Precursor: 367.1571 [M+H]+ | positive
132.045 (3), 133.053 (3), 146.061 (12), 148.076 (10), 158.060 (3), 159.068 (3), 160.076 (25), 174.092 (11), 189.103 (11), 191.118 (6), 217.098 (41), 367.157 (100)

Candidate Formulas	C20H19FN4O2 (+1.7 ppm), C10H25F2N4O6P (+5.0 ppm), C18H27N2O2PS (-8.9 ppm); 88 CHNOPSFCl formulas within 10 ppm
Formula	C20H19FN4O2
Fragments	217.098 C12H13N2O2+; 160.076 C10H10NO+; 146.061 C9H8NO+; 132.045 C8H6NO+
Smiles	N#Cc1ccc(CNC(=O)N2CC3CC(C2)c2cccc(=O)n2C3)cc1F
Instrument	Bruker timsTOF Pro 2
Collision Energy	20/40/60 eV combined
Ccs	173.5
